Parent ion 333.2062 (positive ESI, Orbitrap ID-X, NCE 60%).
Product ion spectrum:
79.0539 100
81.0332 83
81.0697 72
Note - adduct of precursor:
[M+H]+
What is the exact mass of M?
332.1988
Write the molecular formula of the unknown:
C20H28O4
Main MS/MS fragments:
81.0697 C6H9+, 81.0332 C5H5O+, 79.0539 C6H7+
Assign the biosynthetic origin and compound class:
Terpenoids / Diterpenoids / Colensane and Clerodane diterpenoids
Structural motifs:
carboxylic acid; alcohol; furan
Proposed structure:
CC1CC(O)C2(C)C(C(=O)O)=CCCC2C1(C)CCc1ccoc1
What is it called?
5-[2-(FURAN-3-YL)ETHYL]-8-HYDROXY-5,6,8A-TRIMETHYL-3,4,4A,6,7,8-HEXAHYDRONAPHTHALENE-1-CARBOXYLIC ACID
In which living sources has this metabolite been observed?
Duranta erecta, Dodonaea viscosa
